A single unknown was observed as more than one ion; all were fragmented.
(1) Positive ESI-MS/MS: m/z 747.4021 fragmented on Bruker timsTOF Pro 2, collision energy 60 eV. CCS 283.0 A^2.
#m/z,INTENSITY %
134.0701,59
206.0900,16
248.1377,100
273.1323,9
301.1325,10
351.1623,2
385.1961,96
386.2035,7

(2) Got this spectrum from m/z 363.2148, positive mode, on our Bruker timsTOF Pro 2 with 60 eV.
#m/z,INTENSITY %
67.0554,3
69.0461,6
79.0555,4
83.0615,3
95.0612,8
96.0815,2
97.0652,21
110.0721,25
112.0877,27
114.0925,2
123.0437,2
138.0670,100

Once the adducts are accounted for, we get 362.2064 from 747.4021 as [2M+Na]+, 362.2075 from 363.2148 as [M+H]+.
Determine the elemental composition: C17H26N6O3
What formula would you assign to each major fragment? from the [2M+Na]+ precursor, 385.1961 C17H26N6NaO3+, 273.1323 C12H18N4NaO2+, 248.1377 C11H19N3NaO2+, 206.0900 C8H13N3NaO2+, 134.0701 C7H8N3+
What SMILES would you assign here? N(C(=O)Nc1cc(C)n(C)n1)C(c1nc(C(C)C)no1)C1CCOCC1
What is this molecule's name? 3-(1,5-dimethyl-1H-pyrazol-3-yl)-1-[(oxan-4-yl)[3-(propan-2-yl)-1,2,4-oxadiazol-5-yl]methyl]urea
